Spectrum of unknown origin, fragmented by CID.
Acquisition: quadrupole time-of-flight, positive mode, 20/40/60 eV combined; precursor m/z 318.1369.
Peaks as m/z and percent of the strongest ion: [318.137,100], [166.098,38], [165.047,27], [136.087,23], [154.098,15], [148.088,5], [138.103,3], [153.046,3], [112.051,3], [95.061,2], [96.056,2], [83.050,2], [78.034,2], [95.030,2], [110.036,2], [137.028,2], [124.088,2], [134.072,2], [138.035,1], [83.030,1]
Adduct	[M+H]+
Formula	C15H16FN5O2
Smiles	Cc1nnc(C2OCCC2CNc2nc3c(F)cccc3o2)[nH]1
